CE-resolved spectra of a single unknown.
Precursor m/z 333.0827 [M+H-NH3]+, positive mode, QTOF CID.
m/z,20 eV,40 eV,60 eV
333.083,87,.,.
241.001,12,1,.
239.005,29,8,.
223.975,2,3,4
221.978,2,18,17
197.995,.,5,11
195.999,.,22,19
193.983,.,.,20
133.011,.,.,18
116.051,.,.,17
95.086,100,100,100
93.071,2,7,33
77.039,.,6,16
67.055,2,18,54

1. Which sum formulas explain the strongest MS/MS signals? 239.005 C10H8ClN2OS+, 221.978 C10H5ClNOS+, 195.999 C9H7ClNS+, 193.983 C9H5ClNS+, 95.086 C7H11+, 93.071 C7H9+, 77.039 C6H5+, 67.055 C5H7+
2. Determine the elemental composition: C17H20ClN3OS
3. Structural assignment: n1sc(C(=O)NC2CCC(C)(N)CC2)cc1-c1ccc(Cl)cc1
